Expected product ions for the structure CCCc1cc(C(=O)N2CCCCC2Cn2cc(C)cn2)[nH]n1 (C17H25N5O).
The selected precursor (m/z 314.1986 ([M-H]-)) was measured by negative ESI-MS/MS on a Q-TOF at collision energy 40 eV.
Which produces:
81.0458 100
109.0769 7
232.1454 7
CCS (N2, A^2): 182.6
